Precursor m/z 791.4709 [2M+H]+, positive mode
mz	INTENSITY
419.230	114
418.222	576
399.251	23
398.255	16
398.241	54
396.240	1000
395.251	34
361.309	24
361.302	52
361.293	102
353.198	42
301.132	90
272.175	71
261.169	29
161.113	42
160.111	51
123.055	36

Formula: C22H29N5O2
Fragments: 396.240 C22H30N5O2+; 353.198 C20H25N4O2+; 272.175 C16H22N3O+; 160.111 C11H14N+; 123.055 C6H7N2O+
Groups: amide; lactam; tertiary amine; benzene ring; piperazine; pyrazole
Smiles: O=C(c1cnn(CC)c1)N1CCN(C2CCCN(Cc3ccccc3)C2=O)CC1
Instrument: Bruker timsTOF Pro 2
Collision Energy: 20/40/60 eV combined
Ccs: 275.1
